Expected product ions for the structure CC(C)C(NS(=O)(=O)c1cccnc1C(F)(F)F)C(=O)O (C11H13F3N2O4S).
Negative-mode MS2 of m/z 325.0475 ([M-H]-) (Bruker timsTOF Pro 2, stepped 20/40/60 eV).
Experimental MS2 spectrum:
big peaks (above 30% of base peak): m/z 146.023 [C6H3F3N-]	209.985 [C6H3F3NO2S-]	224.996 [C6H4F3N2O2S-]	325.049 [C11H12F3N2O4S-]
mid-size peaks (5-30%): m/z 77.966 [NO2S-]	161.033
Collision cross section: 160.6
